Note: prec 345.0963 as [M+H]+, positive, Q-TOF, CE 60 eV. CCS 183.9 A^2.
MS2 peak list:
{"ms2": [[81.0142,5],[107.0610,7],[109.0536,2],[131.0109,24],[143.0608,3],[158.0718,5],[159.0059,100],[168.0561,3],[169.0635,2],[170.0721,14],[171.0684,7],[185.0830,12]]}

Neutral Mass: 344.0885
Precursor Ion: C17H12F3N4O+
Fragments: 159.0059 C7H2F3O+; 131.0109 C6H2F3+
Formula: C17H11F3N4O
Rdbe: 13
Groups: amide; aniline nitrogen; benzene ring; pyrimidine; aryl fluoride
Smiles: O=C(Nc1ccc(Nc2ncccn2)cc1)c1c(F)cc(F)cc1F
